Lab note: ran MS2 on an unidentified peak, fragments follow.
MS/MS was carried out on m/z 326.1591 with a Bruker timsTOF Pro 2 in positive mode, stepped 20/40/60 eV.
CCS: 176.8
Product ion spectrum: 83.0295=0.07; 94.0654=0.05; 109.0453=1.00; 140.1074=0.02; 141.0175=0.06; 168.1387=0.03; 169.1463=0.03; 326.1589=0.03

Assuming [M+H]+, what neutral mass results? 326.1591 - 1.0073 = 325.1518 Da.
Taking C17H24FNO2S from the 30 candidates at 10 ppm (+2.0 ppm error, RDBE 6).
Formulas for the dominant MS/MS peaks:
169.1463 C10H19NO+, loss of C7H6FOS
141.0175 C7H6FS+, loss of C10H19NO2
109.0453 C7H6F+, loss of C10H19NO2S; fluorobenzyl
94.0654 C6H8N+, loss of C11H17FO2S
Cleavage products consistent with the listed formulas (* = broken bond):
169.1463 *C(C)C(=O)NCC1CCCCC1
109.0453 *Cc1ccc(F)cc1
The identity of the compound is CC(C(=O)NCC1CCCCC1)S(=O)Cc1ccc(F)cc1, formula C17H24FNO2S.
